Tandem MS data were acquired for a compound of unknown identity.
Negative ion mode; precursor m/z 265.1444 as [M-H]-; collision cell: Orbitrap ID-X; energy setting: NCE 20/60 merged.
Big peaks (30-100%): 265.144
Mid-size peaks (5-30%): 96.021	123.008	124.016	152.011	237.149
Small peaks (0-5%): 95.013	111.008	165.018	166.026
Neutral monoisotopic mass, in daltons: 266.1518
Give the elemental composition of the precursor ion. C15H21O4-
What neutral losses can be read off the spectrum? CO (carbon monoxide) to 237.149
Based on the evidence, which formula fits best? C15H22O4
Compound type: Organic oxygen compounds > Organooxygen compounds
Any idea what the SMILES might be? C(CCCCCCCC)C1=C(O)C(=O)C=C(O)C1=O
What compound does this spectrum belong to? Homoembelin
